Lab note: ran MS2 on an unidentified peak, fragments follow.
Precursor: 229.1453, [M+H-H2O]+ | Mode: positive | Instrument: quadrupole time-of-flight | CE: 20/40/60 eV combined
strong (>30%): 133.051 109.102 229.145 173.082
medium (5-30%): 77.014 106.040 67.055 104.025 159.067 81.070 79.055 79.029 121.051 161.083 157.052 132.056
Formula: C13H18N4O
Smiles: CC(C)C(O)C1(CNc2cnc(C#N)cn2)CC1
